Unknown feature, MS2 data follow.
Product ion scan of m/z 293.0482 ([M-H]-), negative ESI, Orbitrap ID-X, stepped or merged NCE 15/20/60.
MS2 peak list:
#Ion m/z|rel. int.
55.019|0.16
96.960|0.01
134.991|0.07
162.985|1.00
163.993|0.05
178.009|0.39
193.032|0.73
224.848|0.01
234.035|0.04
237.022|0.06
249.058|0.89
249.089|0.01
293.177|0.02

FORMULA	C14H14O5S
NAME	MSA-2
SMILES	O=C(CCC(=O)O)c1cc2cc(OC)c(OC)cc2s1
